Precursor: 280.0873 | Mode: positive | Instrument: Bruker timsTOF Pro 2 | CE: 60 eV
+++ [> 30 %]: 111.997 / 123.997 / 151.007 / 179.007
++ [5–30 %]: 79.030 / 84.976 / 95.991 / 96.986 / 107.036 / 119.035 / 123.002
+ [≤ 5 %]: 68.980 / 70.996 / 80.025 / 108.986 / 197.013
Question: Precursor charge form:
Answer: [M+H]+
Question: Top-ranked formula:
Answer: C11H13N5O2S
Question: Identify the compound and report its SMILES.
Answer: COC1CCN(C(=O)c2csc(-c3nnc[nH]3)n2)C1
